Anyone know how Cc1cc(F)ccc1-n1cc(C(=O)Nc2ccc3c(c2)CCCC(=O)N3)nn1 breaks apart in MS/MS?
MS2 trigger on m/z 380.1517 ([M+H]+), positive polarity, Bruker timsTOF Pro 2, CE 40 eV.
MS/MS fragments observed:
MZ = [130.0658, 131.0611, 132.0814, 135.0483, 138.0716, 142.0657, 143.0733, 147.0560, 147.0923, 148.0563, 150.0716, 157.0767, 159.0922, 163.0674, 169.0766, 175.0873, 176.0511, 185.0714, 187.0873, 203.0823];
height = [16, 17, 32, 20, 26, 18, 16, 17, 14, 61, 19, 20, 62, 24, 85, 16, 100, 59, 54, 82];
label = ["", "", "", "", "", "C10H8N+", "", "", "", "", "", "", "C10H11N2+", "", "", "", "", "C11H9N2O+", "", "C11H11N2O2+"]
CCS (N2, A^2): 206.1
